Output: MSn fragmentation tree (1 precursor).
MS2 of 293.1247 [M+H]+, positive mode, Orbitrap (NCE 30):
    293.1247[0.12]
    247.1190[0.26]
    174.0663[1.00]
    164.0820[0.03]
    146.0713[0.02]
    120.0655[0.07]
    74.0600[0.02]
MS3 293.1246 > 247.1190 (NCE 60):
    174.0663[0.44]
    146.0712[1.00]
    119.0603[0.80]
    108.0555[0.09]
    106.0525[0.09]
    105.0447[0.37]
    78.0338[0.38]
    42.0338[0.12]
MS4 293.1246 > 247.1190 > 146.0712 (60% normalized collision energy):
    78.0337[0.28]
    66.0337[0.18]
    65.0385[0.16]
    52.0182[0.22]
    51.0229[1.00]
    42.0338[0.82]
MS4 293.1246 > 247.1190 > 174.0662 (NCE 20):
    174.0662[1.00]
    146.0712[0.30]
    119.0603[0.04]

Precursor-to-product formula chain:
C13H17N4O4+ -(CH2O2)-> C12H15N4O2+ -(C4H7NO2)-> C8H8N3+
C13H17N4O4+ -(CH2O2)-> C12H15N4O2+ -(C3H7NO)-> C9H8N3O+
1. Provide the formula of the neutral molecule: C13H16N4O4
2. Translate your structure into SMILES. Cc1cc2ncc(C(=O)NCC(C)(O)C(=O)O)c(C)n2n1
